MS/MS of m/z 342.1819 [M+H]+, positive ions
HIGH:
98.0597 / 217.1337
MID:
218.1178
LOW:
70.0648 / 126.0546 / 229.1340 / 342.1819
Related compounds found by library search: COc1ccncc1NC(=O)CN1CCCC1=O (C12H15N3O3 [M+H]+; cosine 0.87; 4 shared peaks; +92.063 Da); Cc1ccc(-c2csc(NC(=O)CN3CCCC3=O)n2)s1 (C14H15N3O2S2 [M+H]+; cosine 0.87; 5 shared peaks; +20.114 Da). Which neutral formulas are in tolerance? C19H23N3O3 (+2.0 ppm), C17H25F2N3S (+2.6 ppm), C9H21F2N9O3 (+3.2 ppm), C13H25F2N3O5 (-4.7 ppm), C9H21F6N7 (-4.8 ppm); 21 CHNOPSFCl formulas within 5 ppm. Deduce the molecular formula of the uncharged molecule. C19H23N3O3. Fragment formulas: 217.1337 C13H17N2O+, 98.0597 C5H8NO+, 70.0648 C4H8N+. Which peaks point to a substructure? 70.0648 = pyrrolinium (proline/pyrrolidine immonium). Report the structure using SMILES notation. Cc1oc2nc3c(c(NC(=O)CN4CCCC4=O)c2c1C)CCCC3. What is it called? Coluracetam. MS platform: Orbitrap ID-X. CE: NCE 45.
